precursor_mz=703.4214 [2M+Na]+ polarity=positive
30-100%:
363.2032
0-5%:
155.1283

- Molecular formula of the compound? C21H28N2O2
- Elemental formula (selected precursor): C42H56N4NaO4+
- What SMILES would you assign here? O=C(C1CCC1)N1CCN(C(=O)C2(Cc3ccccc3)CCC2)CC1
- Instrument: Bruker timsTOF Pro 2
- Energy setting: 40 eV
- Collision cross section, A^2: 268.6
